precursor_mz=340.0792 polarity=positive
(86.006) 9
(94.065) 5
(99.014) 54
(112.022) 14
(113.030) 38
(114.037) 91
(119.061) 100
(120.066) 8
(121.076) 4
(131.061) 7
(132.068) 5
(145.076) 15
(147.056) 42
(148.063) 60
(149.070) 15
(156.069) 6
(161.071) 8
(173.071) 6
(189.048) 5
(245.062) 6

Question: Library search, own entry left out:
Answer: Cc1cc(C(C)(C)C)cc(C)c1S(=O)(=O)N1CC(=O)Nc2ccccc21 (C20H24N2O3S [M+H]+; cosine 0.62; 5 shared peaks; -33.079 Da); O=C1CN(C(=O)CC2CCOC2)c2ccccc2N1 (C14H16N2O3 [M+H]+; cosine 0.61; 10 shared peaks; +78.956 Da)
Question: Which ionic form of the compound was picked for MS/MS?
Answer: [M+H]+
Question: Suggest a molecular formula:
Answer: C14H17N3O3S2
Question: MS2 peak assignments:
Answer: 148.063 C8H8N2O+, 119.061 C7H7N2+, 114.037 C5H8NS+
Question: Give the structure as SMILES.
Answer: c1nc(CC)sc1C(=O)Nc1ccccc1N(C)S(C)(=O)=O
Question: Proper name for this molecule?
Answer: 2-ethyl-N-[2-(N-methylmethanesulfonamido)phenyl]-1,3-thiazole-5-carboxamide
Question: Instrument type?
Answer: Bruker timsTOF Pro 2
Question: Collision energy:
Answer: 60 eV
Question: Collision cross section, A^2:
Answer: 178.2
